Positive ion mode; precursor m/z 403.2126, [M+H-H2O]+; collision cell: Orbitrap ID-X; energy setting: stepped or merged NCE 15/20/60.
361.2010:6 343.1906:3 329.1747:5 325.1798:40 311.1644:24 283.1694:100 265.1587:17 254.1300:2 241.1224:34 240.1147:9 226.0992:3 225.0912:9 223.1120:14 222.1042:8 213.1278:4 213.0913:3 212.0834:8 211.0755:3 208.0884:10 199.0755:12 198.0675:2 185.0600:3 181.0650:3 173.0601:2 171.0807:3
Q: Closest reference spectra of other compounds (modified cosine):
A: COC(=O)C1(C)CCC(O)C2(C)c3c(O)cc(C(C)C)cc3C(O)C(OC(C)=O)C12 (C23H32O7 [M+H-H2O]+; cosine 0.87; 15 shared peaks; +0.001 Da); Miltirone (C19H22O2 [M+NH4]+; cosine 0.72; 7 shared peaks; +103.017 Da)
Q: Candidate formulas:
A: C20H32F3N2O2P (+1.3 ppm), C23H32O7 (+2.6 ppm), C21H35ClF2N2S (-4.4 ppm), C14H29FN10O2S (-5.0 ppm); 50 CHNOPSFCl formulas within 5 ppm
Q: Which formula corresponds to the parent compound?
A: C23H32O7
Q: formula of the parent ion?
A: C23H31O6+
Q: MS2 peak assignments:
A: 325.1798 C21H25O3+; 311.1644 C20H23O3+; 283.1694 C19H23O2+; 265.1587 C19H21O+; 241.1224 C16H17O2+
Q: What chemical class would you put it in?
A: Lipids and lipid-like molecules > Prenol lipids > Diterpenoids
Q: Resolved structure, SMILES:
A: COC(=O)C1(C)CCC(O)C2(C)c3cc(O)c(C(C)C)cc3C(O)C(OC(C)=O)C12
